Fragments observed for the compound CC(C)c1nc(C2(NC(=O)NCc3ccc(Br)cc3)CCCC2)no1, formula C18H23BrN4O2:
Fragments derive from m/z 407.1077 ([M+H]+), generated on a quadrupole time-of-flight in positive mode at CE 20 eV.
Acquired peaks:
84.0817 11
109.0767 8
168.9649 11
179.1180 100
185.9921 7
196.1446 79
407.1077 5
Collision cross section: 272.7
